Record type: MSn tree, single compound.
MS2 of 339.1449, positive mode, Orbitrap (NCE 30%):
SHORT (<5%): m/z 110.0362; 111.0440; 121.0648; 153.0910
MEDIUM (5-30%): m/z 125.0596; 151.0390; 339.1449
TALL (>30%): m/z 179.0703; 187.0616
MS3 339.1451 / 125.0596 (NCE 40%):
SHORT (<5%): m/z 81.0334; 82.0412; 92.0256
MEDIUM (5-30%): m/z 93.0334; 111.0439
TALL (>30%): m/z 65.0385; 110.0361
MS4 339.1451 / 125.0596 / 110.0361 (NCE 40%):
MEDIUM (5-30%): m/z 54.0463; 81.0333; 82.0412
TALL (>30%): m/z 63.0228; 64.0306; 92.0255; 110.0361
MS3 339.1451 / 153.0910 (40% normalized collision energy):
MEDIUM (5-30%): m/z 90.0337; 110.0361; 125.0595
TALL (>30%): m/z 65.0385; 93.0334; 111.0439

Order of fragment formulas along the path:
C18H19N4O3+, minus C11H10N4O gives C7H9O2+, minus CH3 gives C6H6O2+
C18H19N4O3+, minus C9H6N4O gives C9H13O2+
Which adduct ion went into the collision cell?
[M+H]+
Formula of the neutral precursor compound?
C18H18N4O3
Can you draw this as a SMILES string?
CCOc1ccc(C(=O)Nc2cccc(-c3ncn[nH]3)c2)cc1OC
